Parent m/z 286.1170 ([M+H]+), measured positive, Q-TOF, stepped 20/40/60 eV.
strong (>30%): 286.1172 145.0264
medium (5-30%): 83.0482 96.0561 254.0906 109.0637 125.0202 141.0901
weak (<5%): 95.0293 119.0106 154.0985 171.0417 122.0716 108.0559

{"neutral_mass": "285.1089", "formula": "C13H14F3N3O", "name": "1-(2-methoxyethyl)-N-[(3,4,5-trifluorophenyl)methyl]-1H-pyrazol-3-amine", "smiles": "COCCn1ccc(NCc2cc(F)c(F)c(F)c2)n1"}
